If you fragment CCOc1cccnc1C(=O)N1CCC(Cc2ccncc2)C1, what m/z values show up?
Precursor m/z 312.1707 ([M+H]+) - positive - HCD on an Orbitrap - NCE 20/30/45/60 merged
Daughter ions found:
51.0227; 2%
67.0539; 3%
78.0335; 23%
94.0648; 16%
95.0488; 4%
96.0441; 7%
104.0491; 29%
112.0390; 4%
122.0598; 100%
132.0442; 5%
146.0964; 4%
150.0549; 37%
163.1230; 2%
219.1130; 3%
312.1708; 99%
